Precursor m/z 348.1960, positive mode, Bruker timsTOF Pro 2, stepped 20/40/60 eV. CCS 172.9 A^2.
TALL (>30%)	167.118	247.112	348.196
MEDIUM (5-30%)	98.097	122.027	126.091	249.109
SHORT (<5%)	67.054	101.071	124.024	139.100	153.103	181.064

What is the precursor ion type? [M+H]+. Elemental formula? C15H29N3O4S. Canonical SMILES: COC1CCN(C2CCCC2N(C)C(=O)CN(C)S(C)(=O)=O)C1.
